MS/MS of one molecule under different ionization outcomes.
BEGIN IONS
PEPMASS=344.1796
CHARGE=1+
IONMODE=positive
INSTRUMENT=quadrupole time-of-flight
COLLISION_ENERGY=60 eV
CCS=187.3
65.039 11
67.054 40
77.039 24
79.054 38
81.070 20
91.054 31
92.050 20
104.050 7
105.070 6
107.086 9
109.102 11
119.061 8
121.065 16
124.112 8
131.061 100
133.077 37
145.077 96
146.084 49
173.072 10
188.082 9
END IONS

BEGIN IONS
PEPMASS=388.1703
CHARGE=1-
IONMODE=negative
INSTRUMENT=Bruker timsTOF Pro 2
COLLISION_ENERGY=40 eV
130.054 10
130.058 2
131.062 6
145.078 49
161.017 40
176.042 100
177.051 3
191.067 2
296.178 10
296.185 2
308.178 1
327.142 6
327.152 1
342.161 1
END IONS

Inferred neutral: 343.1723 from 344.1796 as [M+H]+, 343.1721 from 388.1703 as [M+HCOO]-
formula: C19H25N3OS
fragments: from the [M+HCOO]- precursor, 296.178 C18H22N3O-, 176.042 C9H8N2S-, 161.017 C8H5N2S-, 145.078 C9H9N2-, 130.054 C8H6N2-
smiles: CSCc1nc2ccccc2n1CC(=O)NCCC1=CCCCC1
